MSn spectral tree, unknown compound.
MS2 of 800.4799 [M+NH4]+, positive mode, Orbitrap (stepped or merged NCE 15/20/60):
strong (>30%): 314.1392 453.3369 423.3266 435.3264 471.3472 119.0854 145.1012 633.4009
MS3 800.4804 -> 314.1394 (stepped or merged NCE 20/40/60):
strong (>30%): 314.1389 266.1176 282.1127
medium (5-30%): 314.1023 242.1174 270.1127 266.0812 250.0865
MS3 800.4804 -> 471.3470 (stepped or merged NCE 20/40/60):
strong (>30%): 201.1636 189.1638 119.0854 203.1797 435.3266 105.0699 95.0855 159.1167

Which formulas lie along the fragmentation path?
C41H70NO14+ -(C11H23NO10)-> C30H47O4+
Q: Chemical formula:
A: C41H66O14
Q: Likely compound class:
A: Terpene glycosides
Q: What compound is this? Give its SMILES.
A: CC1(C)CCC2(C(=O)OC3OC(CO)C(O)C(O)C3O)CCC3(C)C(=CCC4C5(C)CC(O)C(OC6OCC(O)C(O)C6O)C(C)(CO)C5CCC43C)C2C1
Q: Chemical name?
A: 3-Ara-28-Glc-Bayogenin
Q: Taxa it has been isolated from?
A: Medicago arabica
